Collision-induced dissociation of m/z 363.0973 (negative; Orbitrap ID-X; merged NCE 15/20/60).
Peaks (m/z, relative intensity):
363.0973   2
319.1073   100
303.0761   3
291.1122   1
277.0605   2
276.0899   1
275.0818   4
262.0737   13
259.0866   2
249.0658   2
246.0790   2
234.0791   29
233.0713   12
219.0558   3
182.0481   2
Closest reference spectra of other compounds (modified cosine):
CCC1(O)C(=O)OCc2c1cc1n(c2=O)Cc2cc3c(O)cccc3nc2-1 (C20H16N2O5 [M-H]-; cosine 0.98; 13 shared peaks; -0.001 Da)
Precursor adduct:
[M-H]-
Formula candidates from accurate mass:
C13H27ClFO4PS (+1.5 ppm), C11H24O11S (+1.8 ppm), C20H16N2O5 (-3.7 ppm); 71 CHNOPSFCl formulas within 5 ppm
Formula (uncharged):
C20H16N2O5
Peak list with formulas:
319.1073 C19H15N2O3-, 275.0818 C17H11N2O2-, 233.0713 C15H9N2O-, 219.0558 C14H7N2O-
Which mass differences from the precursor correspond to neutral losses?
CO2 (carbon dioxide) to 319.1073
Compound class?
Camptothecins
Which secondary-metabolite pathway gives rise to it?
Alkaloids > Tryptophan alkaloids
Suggested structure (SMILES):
C1(O)(CC)C(=O)OCc2c1cc1n(c2=O)Cc2cc3cc(O)ccc3nc2-1
Any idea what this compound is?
10-Hydroxycamptothecin
